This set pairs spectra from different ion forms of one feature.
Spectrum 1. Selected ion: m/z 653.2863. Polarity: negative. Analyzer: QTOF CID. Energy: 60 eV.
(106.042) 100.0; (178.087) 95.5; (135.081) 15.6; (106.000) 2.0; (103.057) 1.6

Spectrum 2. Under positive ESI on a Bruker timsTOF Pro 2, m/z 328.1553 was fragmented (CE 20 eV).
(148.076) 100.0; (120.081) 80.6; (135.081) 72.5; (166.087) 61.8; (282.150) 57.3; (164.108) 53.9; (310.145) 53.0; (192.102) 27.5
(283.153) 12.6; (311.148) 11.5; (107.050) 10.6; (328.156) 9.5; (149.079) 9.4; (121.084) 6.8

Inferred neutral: 327.1468 from 653.2863 as [2M-H]-, 327.1480 from 328.1553 as [M+H]+
{"formula": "C19H21NO4", "fragments": "from the [2M-H]- precursor, 178.087 C10H12NO2-; 135.081 C9H11O-; 106.042 C7H6O-", "smiles": "c1cc(OCC)ccc1CC(=O)NCC(C(=O)O)c1ccccc1"}
